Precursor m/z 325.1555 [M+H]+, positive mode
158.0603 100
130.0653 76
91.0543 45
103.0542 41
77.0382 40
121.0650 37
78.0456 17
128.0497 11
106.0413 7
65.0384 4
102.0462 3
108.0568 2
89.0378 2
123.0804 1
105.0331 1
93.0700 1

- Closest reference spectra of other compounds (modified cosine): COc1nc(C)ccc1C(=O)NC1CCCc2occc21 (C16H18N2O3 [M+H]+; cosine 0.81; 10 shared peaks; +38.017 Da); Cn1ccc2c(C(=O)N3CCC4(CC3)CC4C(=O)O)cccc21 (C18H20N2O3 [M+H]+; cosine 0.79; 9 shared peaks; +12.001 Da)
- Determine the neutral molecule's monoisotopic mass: 324.1474
- Deduce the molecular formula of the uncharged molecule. C19H20N2O3
- List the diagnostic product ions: 130.0653 = indolylmethyl (quinolinium), 91.0543 = benzyl/tropylium, 77.0382 = phenyl
- Molecular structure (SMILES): COc1ccc(OC)c(CNC(=O)c2cn(C)c3ccccc23)c1
- Which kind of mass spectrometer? Bruker timsTOF Pro 2
- Energy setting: 60 eV
- Collision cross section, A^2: 179.6
